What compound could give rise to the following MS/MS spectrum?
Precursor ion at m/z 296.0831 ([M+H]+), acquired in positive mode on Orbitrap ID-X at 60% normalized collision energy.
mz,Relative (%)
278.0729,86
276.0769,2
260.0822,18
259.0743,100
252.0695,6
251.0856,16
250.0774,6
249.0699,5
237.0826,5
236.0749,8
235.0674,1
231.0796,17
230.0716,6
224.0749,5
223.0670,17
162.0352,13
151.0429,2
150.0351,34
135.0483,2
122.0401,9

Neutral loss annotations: H2O (water) to 278.0729
Determine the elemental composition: C16H10FN3O2
Molecular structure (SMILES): O=Nc1c(-c2c(O)[nH]c3ccc(F)cc23)[nH]c2ccccc12
Compound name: 5'-fluoroindirubinoxime
